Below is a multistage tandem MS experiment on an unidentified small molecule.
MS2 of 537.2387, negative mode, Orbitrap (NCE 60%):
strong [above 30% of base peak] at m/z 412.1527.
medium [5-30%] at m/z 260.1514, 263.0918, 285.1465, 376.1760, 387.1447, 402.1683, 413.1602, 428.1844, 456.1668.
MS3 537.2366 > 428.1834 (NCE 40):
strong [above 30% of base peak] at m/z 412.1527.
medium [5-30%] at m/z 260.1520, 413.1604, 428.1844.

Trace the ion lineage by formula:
C28H34ClN6O3- -(C6H7NO)-> C22H27ClN5O2-
Q: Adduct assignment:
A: [M-H]-
Q: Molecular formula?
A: C28H35ClN6O3
Q: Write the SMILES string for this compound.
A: COc1c(Nc2ncc(Cl)c(NC3C4C=CC(C4)C3C(N)=O)n2)ccc2c1CCC(N1CCOCC1)CC2
